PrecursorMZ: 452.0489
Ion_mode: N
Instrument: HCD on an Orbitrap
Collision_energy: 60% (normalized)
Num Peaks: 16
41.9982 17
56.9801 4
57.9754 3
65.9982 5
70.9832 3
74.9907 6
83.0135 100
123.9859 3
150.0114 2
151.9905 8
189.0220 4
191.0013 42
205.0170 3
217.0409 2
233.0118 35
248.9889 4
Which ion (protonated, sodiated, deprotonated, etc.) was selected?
[M-H]-
Best-fit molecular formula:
C19H17ClFN3O5S
Anyone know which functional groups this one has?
carboxylic acid; amide; lactam; thioether; benzene ring; aryl fluoride; aryl chloride
Translate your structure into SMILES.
Cc1onc(-c2c(F)cccc2Cl)c1C(=O)NC1C(=O)N2C1SC(C)(C)C2C(=O)O
Name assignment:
Flucloxacillin
